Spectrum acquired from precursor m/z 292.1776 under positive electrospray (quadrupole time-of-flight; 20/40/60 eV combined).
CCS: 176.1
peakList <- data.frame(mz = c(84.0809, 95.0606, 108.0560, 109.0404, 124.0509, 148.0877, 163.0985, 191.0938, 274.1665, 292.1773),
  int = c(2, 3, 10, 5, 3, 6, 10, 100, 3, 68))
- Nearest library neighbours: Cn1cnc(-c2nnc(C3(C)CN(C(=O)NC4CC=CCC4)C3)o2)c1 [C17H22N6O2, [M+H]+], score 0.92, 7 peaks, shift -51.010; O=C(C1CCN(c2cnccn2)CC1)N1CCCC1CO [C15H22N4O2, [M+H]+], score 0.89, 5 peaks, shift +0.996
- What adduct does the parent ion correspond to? [M+H]+
- State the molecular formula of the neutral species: C14H21N5O2
- In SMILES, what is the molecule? CCC(O)CN1CC(C)(c2nnc(-c3cn(C)cn3)o2)C1
